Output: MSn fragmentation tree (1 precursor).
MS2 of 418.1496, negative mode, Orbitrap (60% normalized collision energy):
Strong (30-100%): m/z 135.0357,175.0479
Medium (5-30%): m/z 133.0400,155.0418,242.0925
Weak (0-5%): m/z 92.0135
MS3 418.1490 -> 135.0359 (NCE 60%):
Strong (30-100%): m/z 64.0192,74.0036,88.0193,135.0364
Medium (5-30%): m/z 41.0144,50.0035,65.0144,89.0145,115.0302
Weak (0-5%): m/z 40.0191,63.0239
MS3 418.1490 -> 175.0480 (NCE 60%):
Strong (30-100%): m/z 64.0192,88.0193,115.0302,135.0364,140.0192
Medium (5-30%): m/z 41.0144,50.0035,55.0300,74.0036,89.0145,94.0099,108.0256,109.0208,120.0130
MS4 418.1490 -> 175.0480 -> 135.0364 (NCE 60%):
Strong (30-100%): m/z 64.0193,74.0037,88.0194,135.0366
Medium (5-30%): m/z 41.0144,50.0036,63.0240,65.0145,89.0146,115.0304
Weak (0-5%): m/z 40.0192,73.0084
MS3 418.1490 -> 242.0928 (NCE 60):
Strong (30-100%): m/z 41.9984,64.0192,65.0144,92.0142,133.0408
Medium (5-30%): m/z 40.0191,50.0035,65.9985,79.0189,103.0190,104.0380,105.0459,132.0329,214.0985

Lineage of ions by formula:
C20H19F3N5O2- -(C13H15F2N3O2)-> C7H4FN2-
C20H19F3N5O2- -(C13H13N3O2)-> C7H6F3N2- -(F2H2)-> C7H4FN2-
C20H19F3N5O2- -(C7H7F3N2)-> C13H12N3O2-
Which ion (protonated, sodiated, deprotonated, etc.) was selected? [M-H]-. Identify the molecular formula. C20H20F3N5O2. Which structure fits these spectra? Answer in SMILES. CN(c1ncccc1C(F)(F)F)C1CCCN(C(=O)c2cc(-c3ccco3)[nH]n2)C1.
